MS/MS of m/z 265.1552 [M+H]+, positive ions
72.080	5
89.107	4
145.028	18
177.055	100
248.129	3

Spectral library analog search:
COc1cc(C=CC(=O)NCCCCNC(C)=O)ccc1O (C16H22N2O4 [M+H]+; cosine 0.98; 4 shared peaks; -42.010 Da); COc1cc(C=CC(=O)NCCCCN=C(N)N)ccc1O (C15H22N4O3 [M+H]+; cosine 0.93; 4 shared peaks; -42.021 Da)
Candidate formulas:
C14H20N2O3 (+2.0 ppm), C11H21FN2O4 (-2.3 ppm), C12H22F2N2S (+2.8 ppm), C12H25O4P (-4.2 ppm), C13H25ClO3 (-4.9 ppm); 6 CHNOPSFCl formulas within 5 ppm
Which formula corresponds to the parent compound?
C14H20N2O3
Diagnostic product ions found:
177.055 = feruloyl acylium
Predicted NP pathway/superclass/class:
Alkaloids > Ornithine alkaloids > Polyamines
Translate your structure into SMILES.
COc1cc(C=CC(=O)NCCCCN)ccc1O
Can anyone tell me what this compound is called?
Feruloylputrescine
Taxa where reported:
Solanum tuberosum, Nicotiana tabacum
Instrument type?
Orbitrap ID-X
Collision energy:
30% (normalized)
